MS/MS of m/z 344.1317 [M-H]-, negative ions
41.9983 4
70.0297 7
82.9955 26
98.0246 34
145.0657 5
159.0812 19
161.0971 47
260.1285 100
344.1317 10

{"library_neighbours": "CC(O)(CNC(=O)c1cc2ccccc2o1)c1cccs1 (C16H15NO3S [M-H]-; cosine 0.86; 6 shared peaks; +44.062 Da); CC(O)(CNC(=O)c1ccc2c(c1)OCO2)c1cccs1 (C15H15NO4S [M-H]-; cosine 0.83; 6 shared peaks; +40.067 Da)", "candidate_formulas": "C11H19N7O6 (-2.0 ppm), C19H23NO3S (-2.6 ppm), C10H25FN5O3PS (-2.9 ppm), C16H25Cl2N3O (+4.4 ppm), C15H25ClN3O2P (+4.9 ppm); 31 CHNOPSFCl formulas within 5 ppm", "formula": "C19H23NO3S", "fragments": "260.1285 C15H18NO3-; 161.0971 C11H13O-; 159.0812 C11H11O-; 98.0246 C4H4NO2-; 82.9955 C4H3S-", "rdbe": "9", "smiles": "CC(O)(CNC(=O)C1(c2ccccc2)CCOCC1)c1cccs1", "instrument": "Orbitrap ID-X, MSn scans merged into one pseudo-MS2", "collision_energy": "NCE 20/30/40/60 merged"}
